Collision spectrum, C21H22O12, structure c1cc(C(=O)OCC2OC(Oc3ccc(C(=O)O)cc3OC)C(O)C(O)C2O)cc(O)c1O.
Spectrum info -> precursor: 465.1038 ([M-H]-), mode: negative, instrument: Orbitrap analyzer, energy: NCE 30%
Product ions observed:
big peaks: 153.0191, 167.0346, 297.0600
